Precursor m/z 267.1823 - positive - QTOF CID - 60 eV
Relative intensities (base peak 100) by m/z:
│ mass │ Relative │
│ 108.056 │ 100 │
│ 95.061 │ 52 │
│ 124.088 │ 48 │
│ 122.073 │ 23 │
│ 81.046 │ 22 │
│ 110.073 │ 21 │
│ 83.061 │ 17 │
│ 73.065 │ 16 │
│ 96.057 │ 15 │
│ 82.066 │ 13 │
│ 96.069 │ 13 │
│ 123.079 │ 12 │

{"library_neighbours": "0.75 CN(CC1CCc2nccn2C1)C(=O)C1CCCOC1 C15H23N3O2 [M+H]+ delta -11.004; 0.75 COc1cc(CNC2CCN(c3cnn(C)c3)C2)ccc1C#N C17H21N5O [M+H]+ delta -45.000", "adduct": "[M+H]+", "formula": "C13H22N4O2", "fragments": "124.088 C6H10N3+, 108.056 C5H6N3+, 95.061 C5H7N2+", "smiles": "CCC(OC)C(=O)N1CCN(c2cnn(C)c2)CC1"}
